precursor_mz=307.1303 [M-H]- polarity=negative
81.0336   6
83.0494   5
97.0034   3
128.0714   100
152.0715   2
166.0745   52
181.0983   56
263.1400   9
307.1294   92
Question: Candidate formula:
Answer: C15H20N2O5
Question: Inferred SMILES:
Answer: c1coc(C(=O)N(C)CC(=O)N2CCCC(C(=O)O)C2)c1C
Question: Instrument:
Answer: Bruker timsTOF Pro 2
Question: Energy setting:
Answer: stepped 20/40/60 eV
Question: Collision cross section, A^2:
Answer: 193.4
